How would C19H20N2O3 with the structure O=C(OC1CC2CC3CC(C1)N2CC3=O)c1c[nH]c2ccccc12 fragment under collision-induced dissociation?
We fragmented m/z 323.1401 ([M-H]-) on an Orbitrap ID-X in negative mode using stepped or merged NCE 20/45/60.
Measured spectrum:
116.0504 541
136.0767 60
142.0297 37
144.0454 33
159.0324 21
160.0402 291
180.1028 27
323.1389 999
